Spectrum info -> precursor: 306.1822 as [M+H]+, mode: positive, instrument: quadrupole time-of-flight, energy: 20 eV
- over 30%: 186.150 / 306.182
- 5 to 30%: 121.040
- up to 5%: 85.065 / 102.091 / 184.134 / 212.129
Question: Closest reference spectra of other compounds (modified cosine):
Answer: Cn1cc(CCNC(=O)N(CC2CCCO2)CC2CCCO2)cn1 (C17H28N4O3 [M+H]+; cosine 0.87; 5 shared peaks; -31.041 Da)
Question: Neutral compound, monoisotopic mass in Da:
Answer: 305.1739
Question: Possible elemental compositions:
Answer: C13H24FN3O4 (-0.5 ppm), C15H28ClNO3 (-2.8 ppm), C16H23N3O3 (+3.2 ppm), C14H20FN7 (-4.9 ppm); 17 CHNOPSFCl formulas within 10 ppm
Question: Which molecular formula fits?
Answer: C16H23N3O3
Question: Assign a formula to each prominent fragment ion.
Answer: 212.129 C11H18NO3+, 186.150 C10H20NO2+, 121.040 C6H5N2O+
Question: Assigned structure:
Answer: O=C(Nc1cccnc1)N(CC1CCCO1)CC1CCCO1
